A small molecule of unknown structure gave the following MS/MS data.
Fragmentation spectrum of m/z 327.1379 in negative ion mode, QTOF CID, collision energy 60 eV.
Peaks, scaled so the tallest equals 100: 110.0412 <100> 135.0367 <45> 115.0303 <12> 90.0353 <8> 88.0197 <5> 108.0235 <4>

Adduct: [M-H]-
Formula: C16H17FN6O
Smiles: CC(C)(C)n1ccc(NC(=O)c2cnn(-c3ccc(F)cc3)n2)n1
